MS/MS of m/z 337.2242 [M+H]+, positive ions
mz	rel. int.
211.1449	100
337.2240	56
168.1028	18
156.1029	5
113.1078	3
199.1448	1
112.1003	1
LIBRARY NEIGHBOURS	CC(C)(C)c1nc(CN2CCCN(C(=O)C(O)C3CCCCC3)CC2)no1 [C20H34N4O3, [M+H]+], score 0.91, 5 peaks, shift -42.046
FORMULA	C17H28N4O3
NAME	1-[(5-tert-butyl-1,2,4-oxadiazol-3-yl)methyl]-4-[(2R)-oxolane-2-carbonyl]-1,4-diazepane
SMILES	CC(C)(C)c1nc(CN2CCCN(C(=O)C3CCCO3)CC2)no1
INSTRUMENT	Bruker timsTOF Pro 2
COLLISION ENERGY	20 eV
CCS	179.8
